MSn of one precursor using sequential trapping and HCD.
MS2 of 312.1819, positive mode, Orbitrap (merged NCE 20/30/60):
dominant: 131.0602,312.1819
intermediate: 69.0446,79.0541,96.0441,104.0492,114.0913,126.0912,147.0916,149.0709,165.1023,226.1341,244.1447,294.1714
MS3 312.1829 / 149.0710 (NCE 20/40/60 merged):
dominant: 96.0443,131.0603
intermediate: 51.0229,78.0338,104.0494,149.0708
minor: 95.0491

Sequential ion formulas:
C17H22N5O+, minus C9H13N3 gives C8H9N2O+
{"adduct": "[M+H]+", "formula": "C17H21N5O", "smiles": "OC1CC(Cn2cccn2)CC1NCc1cc2ccccn2n1"}
